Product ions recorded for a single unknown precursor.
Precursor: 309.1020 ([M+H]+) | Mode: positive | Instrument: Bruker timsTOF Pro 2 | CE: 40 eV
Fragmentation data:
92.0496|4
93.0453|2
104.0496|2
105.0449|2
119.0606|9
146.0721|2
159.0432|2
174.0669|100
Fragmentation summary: 174.0669 C9H8N3O+. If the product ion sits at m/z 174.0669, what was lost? C4H9NO2S. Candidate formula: C13H16N4O3S. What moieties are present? amide; sulfone; pyrazole. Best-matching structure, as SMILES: C1CC(NC(=O)c2cnn(C)c2-n2cccc2)CS1(=O)=O. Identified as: N-(1,1-dioxo-1lambda6-thiolan-3-yl)-1-methyl-5-(1H-pyrrol-1-yl)-1H-pyrazole-4-carboxamide.
